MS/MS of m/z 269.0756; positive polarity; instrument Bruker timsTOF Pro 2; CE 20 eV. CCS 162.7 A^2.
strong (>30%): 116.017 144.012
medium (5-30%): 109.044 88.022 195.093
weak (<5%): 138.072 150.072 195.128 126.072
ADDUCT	[M+H]+
FORMULA	C12H13FN2O2S
SMILES	O=C(CN1CSCC1=O)NCc1cccc(F)c1
